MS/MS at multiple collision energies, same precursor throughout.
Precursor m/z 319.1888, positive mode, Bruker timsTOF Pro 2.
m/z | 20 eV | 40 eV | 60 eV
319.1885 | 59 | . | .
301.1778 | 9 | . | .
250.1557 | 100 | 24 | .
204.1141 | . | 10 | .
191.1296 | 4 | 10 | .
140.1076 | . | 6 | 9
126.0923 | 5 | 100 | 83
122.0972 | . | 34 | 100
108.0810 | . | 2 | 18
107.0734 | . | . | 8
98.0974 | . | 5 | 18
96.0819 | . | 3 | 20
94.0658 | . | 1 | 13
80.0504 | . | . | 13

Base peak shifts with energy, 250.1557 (C13H20N3O2+) first, then 122.0972 (C8H12N+) at the top of the ramp.
- What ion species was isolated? [M+H]+
- Fragment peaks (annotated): 250.1557 C13H20N3O2+; 204.1141 C11H14N3O+; 126.0923 C7H12NO+; 122.0972 C8H12N+; 108.0810 C7H10N+; 98.0974 C6H12N+; 96.0819 C6H10N+; 94.0658 C6H8N+
- Formula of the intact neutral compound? C15H22N6O2
- What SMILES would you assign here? OC1(Cc2nc(C3CC3)no2)CCCN(CCn2cncn2)C1
